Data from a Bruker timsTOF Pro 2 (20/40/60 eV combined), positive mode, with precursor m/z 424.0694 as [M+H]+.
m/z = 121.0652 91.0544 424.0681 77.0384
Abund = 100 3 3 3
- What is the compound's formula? C18H22BrN3O2S
- Major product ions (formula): 121.0652 C8H9O+
- Proposed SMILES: n1c(C)sc(Br)c1C(=O)N1CCCN(Cc2ccc(OC)cc2)CC1
